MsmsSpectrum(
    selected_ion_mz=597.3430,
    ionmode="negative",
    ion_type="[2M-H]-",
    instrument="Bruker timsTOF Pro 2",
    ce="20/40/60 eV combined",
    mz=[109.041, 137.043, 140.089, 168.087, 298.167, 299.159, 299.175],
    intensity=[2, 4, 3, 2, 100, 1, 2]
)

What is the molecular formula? C16H21N5O
Main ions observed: 298.167 C16H20N5O-
rdbe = 9
Putative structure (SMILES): CN(C(=O)CCCc1nnn[nH]1)C1CCc2ccccc2C1
